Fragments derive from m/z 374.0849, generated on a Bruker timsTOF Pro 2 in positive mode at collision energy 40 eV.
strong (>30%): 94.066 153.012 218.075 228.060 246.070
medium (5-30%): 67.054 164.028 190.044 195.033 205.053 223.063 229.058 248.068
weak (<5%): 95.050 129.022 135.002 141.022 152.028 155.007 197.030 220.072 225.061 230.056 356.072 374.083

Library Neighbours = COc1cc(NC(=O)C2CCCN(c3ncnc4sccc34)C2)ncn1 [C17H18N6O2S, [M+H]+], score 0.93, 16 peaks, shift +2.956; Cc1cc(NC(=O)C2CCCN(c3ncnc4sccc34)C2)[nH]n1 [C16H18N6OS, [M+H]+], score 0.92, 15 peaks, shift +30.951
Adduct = [M+H]+
Candidate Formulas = C15H21ClN3O2PS (-1.2 ppm), C17H16ClN5OS (+3.3 ppm), C8H19ClF3N5O4S (-5.9 ppm); 139 CHNOPSFCl formulas within 10 ppm
Formula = C17H16ClN5OS
Precursor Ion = C17H17ClN5OS+
Fragments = 246.070 C12H12N3OS+, 228.060 C12H10N3S+, 218.075 C11H12N3S+, 164.028 C7H6N3S+, 94.066 C6H8N+
Rdbe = 12
Groups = amide; pyridine; piperidine; thiophene; pyrimidine; aryl chloride
Smiles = O=C(Nc1ccc(Cl)cn1)C1CCCN(c2ncnc3sccc23)C1
